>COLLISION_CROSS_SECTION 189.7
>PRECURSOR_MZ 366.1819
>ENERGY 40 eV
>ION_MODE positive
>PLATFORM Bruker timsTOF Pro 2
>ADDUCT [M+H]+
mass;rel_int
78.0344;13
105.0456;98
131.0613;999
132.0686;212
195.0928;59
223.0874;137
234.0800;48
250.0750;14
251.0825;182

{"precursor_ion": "C21H24N3O3+", "fragments": "251.0825 C15H11N2O2+; 234.0800 C15H10N2O+; 223.0874 C14H11N2O+; 195.0928 C13H11N2+; 132.0686 C8H8N2+; 131.0613 C8H7N2+", "formula": "C21H23N3O3", "rdbe": "12", "smiles": "CC1CN(C(=O)c2cccc(OCc3cn4ccccc4n3)c2)CC1CO"}
